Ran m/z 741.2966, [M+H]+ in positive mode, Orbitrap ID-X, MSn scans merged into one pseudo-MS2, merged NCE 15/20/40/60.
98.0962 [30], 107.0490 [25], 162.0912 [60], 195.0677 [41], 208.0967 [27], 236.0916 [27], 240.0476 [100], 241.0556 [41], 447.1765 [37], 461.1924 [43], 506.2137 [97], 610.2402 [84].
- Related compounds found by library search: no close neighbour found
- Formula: C37H48N4O8S2
- Precursor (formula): C37H49N4O8S2+
- Major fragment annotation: 610.2402 C32H40N3O5S2+; 506.2137 C25H36N3O4S2+; 461.1924 C24H33N2O3S2+; 240.0476 C14H10NOS+; 162.0912 C10H12NO+
- Assign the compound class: Organic acids and derivatives > Carboxylic acids and derivatives > Amino acids, peptides, and analogues
- Putative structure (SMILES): O=C(O)C(CC)NC(=O)C(NC(=O)COc1cc2c(cc1SC)N(c1ccccc1)CC(CCCC)(CCCC)NS2(=O)=O)c1ccc(O)cc1
- What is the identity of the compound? Odevixibat
